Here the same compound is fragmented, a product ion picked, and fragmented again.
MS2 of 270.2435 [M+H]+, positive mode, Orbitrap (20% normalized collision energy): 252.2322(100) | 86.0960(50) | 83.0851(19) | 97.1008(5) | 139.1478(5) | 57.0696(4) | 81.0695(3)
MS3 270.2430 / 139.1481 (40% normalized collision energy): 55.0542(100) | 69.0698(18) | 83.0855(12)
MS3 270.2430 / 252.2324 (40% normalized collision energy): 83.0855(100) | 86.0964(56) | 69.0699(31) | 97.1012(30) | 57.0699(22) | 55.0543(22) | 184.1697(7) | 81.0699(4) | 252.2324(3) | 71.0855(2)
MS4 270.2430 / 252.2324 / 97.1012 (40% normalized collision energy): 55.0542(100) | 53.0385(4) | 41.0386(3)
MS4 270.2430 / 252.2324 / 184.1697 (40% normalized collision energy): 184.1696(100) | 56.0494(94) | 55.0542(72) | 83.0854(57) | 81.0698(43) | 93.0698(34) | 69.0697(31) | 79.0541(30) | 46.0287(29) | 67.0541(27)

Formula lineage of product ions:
C16H32NO2+, minus C6H13NO2 gives C10H19+
C16H32NO2+, minus H2O gives C16H30NO+, minus C9H17NO gives C7H13+
C16H32NO2+, minus H2O gives C16H30NO+, minus C5H8 gives C11H22NO+
{"formula": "C16H31NO2", "smiles": "CCCCC1CCC(C(=O)NCC(C)(O)CC)CC1", "name": "4-butyl-N-(2-hydroxy-2-methylbutyl)cyclohexane-1-carboxamide"}
